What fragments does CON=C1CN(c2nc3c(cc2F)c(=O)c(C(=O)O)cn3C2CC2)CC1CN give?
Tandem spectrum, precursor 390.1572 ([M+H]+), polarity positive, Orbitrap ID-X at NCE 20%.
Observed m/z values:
276.0778 100
83.0601 88
390.1575 84
95.0601 45
329.1047 41
285.1148 38
330.1124 37
264.0777 34
